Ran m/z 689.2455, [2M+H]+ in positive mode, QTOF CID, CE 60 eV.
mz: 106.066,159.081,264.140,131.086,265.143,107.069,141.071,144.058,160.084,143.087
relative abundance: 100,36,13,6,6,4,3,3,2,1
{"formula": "C18H20N2O3S", "fragments": "264.140 C18H18NO+; 159.081 C11H11O+; 106.066 C7H8N+", "smiles": "Cc1cccc(C2CC2C(=O)Nc2ccc(CS(N)(=O)=O)cc2)c1", "name": "2-(3-methylphenyl)-N-[4-(sulfamoylmethyl)phenyl]cyclopropane-1-carboxamide"}
